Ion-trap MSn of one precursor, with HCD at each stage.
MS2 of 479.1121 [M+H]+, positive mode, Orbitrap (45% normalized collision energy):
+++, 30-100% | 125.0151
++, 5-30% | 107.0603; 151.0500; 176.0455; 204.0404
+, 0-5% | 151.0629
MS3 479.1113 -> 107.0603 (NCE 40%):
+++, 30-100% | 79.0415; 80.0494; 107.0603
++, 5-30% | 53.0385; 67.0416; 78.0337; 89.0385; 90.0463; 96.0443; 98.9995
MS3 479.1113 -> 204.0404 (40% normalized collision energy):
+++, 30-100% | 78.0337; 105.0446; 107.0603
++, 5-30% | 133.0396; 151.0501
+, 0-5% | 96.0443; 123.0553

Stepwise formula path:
C24H20ClN4O5+ -(C15H14ClNO2)-> C9H6N3O3+
What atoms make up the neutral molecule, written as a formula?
C24H19ClN4O5
Q: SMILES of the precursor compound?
O=C(Cn1c(=O)n(Cc2ccc(Cl)cc2)c(=O)c2ncccc21)Nc1ccc2c(c1)OCCO2
